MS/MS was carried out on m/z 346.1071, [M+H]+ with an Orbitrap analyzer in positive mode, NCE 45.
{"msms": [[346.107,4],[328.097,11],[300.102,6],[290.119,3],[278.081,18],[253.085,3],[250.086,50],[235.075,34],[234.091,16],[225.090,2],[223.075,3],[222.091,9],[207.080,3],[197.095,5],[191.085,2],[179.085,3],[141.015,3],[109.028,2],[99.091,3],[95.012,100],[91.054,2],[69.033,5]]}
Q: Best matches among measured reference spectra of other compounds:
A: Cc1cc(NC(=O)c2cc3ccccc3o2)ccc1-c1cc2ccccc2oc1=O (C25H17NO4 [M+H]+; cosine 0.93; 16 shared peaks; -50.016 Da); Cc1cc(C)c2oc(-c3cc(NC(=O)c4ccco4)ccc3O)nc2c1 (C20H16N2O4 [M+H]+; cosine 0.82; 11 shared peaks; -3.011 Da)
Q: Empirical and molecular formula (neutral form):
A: C21H15NO4
Q: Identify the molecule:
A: N-[3-methyl-4-(2-oxo-2H-chromen-3-yl)phenyl]-2-furamide
Q: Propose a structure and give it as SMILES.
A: c1(C(=O)Nc2ccc(-c3cc4ccccc4oc3=O)c(C)c2)ccco1
